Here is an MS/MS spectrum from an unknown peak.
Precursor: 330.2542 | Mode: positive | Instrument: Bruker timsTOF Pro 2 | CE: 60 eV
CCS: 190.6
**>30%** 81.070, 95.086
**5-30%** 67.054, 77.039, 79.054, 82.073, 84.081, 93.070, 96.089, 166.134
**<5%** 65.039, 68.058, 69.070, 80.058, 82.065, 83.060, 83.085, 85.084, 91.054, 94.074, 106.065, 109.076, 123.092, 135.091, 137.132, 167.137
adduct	[M+H]+
formula	C20H31N3O
name	1-(decahydronaphthalene-2-carbonyl)-4-(1-methyl-1H-pyrazol-5-yl)piperidine
smiles	Cn1nccc1C1CCN(C(=O)C2CCC3CCCCC3C2)CC1
